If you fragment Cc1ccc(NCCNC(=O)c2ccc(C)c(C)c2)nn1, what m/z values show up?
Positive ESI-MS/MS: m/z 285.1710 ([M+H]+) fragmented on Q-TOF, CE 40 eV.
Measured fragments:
**tall (>30%)** 105.0706 133.0656 176.1082
**medium (5-30%)** 79.0549 136.0878
**short (<5%)** 77.0393 103.0549 110.0722
